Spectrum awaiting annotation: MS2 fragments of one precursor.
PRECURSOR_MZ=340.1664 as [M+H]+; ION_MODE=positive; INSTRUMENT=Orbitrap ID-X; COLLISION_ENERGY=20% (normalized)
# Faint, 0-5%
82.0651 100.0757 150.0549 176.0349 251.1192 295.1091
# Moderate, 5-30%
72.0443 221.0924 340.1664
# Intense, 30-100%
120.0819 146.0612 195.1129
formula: C16H22FN3O4
smiles: COc1cc(C(=O)N(C)C)ccc1NC(=O)N1CCC(F)(CO)C1
